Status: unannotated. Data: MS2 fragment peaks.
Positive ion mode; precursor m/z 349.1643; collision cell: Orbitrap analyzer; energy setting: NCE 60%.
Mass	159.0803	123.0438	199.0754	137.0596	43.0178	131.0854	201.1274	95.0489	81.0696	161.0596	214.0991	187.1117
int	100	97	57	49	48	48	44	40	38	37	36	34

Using [M+H]+, the arithmetic 349.1643 - 1.0073 gives 348.1570 Da for M.
Within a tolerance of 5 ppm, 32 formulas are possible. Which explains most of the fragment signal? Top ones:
C19H24O6 -0.8 ppm, 100%
C20H25FO2S +3.1 ppm, 100%
C10H18F2N10O2 -3.5 ppm, 100%
C20H20N4O2 -4.6 ppm, 100%
Candidate C19H24O6 preferred (-0.8 ppm, RDBE 8); candidates such as C20H20N4O2 achieve the same coverage only with more heteroatom kinds.
Formulas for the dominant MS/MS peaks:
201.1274 C14H17O+, loss of C5H8O5
199.0754 C13H11O2+, loss of C6H14O4
159.0803 C11H11O+, loss of C8H14O5
137.0596 C8H9O2+, loss of C11H16O4
131.0854 C10H11+, loss of C9H14O6
123.0438 C7H7O2+, loss of C12H18O4
43.0178 C2H3O+, loss of C17H22O5
What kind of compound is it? Prenol lipids / Sesquiterpenoids
This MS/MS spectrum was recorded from CC(=O)OC1CCC(C)C2(C)C(OC(C)=O)c3c(C)coc3C(=O)C12, which has the formula C19H24O6.
